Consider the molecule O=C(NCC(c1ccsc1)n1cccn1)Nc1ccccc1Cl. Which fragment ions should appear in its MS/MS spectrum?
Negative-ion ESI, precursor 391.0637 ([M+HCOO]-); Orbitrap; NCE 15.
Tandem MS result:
# TALL [over 30%]
126.0109 345.0571 [C16H14ClN4OS-]
# MEDIUM [5 to 30%]
41.9980 [CNO-] 44.9977 169.0165
# SHORT [up to 5%]
218.0384 277.0199 [C13H10ClN2OS-]
